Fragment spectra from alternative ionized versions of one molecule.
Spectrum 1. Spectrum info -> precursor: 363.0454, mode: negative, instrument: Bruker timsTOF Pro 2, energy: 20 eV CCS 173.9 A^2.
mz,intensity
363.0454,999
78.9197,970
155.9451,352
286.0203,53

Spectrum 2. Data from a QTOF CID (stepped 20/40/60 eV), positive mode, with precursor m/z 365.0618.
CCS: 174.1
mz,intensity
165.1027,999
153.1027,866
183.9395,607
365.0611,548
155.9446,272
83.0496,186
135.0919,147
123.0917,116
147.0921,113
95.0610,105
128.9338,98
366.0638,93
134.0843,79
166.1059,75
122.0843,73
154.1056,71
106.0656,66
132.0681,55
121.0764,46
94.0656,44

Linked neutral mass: 364.0527 from 363.0454 as [M-H]-; 364.0545 from 365.0618 as [M+H]+
Best-fit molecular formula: C15H17BrN4O2
For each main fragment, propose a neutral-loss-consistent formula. from the [M+H]+ precursor, 183.9395 C6H3BrNO+, 165.1027 C9H13N2O+, 155.9446 C5H3BrN+, 153.1027 C8H13N2O+, 83.0496 C5H7O+
Name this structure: 3-bromo-N-{[(2R,3S)-2-(1-methyl-1H-pyrazol-5-yl)oxolan-3-yl]methyl}pyridine-4-carboxamide
In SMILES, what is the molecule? Cn1nccc1C1OCCC1CNC(=O)c1ccncc1Br
